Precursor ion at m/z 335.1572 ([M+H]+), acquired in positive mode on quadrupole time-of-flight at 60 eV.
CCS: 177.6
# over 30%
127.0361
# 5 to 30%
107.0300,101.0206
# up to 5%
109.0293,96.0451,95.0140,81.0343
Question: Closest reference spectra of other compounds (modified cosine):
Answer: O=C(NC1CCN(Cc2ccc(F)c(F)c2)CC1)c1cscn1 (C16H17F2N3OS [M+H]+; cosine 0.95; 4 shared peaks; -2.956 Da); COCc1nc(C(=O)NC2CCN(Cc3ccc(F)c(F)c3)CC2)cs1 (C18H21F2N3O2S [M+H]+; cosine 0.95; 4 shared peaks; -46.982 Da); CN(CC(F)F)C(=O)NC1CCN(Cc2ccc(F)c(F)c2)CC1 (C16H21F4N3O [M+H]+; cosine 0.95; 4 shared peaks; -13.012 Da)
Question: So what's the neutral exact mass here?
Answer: 334.1493
Question: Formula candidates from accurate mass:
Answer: C13H26N4O2S2 (+0.6 ppm), C18H20F2N2O2 (+1.9 ppm), C15H24ClF5 (+3.8 ppm), C9H22N10S2 (+8.7 ppm), C17H22N2O5 (-8.8 ppm); 51 CHNOPSFCl formulas within 10 ppm
Question: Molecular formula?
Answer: C18H20F2N2O2
Question: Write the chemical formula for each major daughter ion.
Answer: 127.0361 C7H5F2+
Question: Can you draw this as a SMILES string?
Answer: C1(N(Cc2cc(F)ccc2F)C(=O)c2coc(CN)c2)CCCC1
